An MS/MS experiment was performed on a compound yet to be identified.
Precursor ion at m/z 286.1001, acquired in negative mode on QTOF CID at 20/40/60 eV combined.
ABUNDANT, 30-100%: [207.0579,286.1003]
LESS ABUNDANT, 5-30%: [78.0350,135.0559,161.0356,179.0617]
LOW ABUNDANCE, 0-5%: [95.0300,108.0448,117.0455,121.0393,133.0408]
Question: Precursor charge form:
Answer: [M-H]-
Question: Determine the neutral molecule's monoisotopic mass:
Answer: 287.1070
Question: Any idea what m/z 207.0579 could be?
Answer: C10H8FN2O2-
Question: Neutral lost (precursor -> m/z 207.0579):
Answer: C5H5N
Question: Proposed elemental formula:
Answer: C15H14FN3O2
Question: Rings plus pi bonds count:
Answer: 10
Question: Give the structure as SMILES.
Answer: O=C(CNC(=O)c1ccncc1)NCc1cccc(F)c1
